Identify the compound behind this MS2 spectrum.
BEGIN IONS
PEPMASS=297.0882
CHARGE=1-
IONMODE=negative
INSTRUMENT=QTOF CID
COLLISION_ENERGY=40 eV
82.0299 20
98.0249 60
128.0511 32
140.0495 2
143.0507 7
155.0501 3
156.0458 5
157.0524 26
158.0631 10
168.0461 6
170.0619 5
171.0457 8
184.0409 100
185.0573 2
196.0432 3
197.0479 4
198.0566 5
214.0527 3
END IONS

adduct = [M-H]-
formula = C16H14N2O4
groups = amide; phenol; benzene ring
smiles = Cc1cc(OCC(=O)Nc2ccc(O)c3ccccc23)no1
